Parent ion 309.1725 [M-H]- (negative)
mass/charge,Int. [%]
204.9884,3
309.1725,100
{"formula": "C18H22N4O", "instrument": "Orbitrap ID-X", "collision_energy": "20% (normalized)"}
